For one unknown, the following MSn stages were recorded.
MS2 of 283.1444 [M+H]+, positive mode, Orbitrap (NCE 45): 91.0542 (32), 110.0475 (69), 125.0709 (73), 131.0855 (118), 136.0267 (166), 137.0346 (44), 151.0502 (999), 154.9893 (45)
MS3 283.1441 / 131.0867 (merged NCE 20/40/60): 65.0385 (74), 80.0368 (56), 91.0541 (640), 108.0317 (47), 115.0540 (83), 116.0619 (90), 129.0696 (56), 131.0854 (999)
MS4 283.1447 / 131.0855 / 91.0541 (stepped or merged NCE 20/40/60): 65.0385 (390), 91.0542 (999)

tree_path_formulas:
C17H19N2O2+, minus C7H8N2O2 gives C10H11+, minus C3H4 gives C7H7+
1. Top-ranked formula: C17H18N2O2
2. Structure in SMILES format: COc1ccc(NC(=O)C(c2ccccc2)C2CC2)cn1
